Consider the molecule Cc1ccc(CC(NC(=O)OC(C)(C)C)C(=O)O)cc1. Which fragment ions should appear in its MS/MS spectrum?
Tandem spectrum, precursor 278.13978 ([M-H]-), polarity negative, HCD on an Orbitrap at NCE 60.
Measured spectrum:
strong (>30%): 41.99827 [CNO-]
medium (5-30%): 117.07100 [C9H9-] 161.06090 [C10H9O2-]
